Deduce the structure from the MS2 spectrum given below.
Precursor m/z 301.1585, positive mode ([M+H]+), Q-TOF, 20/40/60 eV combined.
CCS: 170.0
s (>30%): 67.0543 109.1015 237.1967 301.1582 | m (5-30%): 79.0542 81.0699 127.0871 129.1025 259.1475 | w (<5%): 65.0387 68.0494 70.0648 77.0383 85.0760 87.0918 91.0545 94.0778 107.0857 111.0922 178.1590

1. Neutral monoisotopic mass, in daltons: 300.1508
2. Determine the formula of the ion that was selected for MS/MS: C14H25N2O3S+
3. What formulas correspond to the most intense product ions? 259.1475 C12H23N2O2S+, 127.0871 C6H11N2O+, 109.1015 C8H13+, 81.0699 C6H9+, 67.0543 C5H7+
4. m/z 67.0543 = C5H7+
5. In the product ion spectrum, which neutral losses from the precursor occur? C2H2O (ketene) to 259.1475
6. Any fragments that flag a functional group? 70.0648 = pyrrolinium (proline/pyrrolidine immonium)
7. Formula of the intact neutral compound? C14H24N2O3S
8. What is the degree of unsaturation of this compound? 4
9. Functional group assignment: amide, sulfonamide, pyrrolidine
10. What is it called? N-[1-({bicyclo[2.2.1]heptan-1-yl}methanesulfonyl)pyrrolidin-3-yl]acetamide
11. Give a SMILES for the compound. CC(=O)NC1CCN(S(=O)(=O)CC23CCC(CC2)C3)C1
